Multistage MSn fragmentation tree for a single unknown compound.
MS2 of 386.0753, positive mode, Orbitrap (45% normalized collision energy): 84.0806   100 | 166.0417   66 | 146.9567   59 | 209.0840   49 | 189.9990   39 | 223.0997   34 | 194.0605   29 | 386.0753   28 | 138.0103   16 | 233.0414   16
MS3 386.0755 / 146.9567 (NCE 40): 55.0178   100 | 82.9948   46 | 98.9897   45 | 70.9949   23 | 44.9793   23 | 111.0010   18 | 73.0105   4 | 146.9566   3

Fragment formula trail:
C16H21ClN3O2S2+, minus C12H18ClN3 gives C4H3O2S2+
{"adduct": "[M+H]+", "formula": "C16H20ClN3O2S2", "smiles": "O=S(=O)(NCCN1CCN(c2ccc(Cl)cc2)CC1)c1cccs1"}
